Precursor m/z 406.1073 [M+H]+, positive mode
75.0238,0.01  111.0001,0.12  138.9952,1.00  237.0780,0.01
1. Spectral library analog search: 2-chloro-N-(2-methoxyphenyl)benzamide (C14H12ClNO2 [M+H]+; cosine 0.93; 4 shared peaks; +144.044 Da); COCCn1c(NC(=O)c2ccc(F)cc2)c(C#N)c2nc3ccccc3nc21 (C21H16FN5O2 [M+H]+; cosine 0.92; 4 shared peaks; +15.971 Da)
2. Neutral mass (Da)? 405.0993
3. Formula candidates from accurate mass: C21H16ClN5O2 (+1.9 ppm), C16H21FNO8P (+2.8 ppm), C19H20FN3O2S2 (+4.8 ppm), C17H22F2NO4PS (+6.2 ppm), C14H21FN5O4PS (-8.8 ppm); 177 CHNOPSFCl formulas within 10 ppm
4. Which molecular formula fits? C21H16ClN5O2
5. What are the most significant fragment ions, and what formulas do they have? 138.9952 C7H4ClO+; 111.0001 C6H4Cl+
6. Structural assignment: c1ccc2nc3c(C#N)c(NC(=O)c4ccccc4Cl)n(CCOC)c3nc2c1
7. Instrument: Bruker timsTOF Pro 2
8. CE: 40 eV
9. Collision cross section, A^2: 195.6
